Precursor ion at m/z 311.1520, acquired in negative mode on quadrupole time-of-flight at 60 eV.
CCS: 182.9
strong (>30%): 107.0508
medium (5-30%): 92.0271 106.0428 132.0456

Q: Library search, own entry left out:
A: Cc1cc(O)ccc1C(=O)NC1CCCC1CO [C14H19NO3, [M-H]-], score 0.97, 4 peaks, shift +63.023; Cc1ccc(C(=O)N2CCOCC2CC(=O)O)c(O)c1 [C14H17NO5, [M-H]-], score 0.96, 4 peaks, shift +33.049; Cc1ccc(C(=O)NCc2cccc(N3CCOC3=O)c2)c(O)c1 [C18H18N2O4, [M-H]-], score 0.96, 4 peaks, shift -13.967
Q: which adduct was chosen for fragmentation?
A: [M-H]-
Q: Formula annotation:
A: C17H20N4O2
Q: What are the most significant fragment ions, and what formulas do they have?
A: 132.0456 C8H6NO-; 107.0508 C7H7O-; 106.0428 C5H4N3-
Q: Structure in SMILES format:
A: Cc1cc(O)ccc1C(=O)NCc1nnc(C2CC2)n1C1CC1
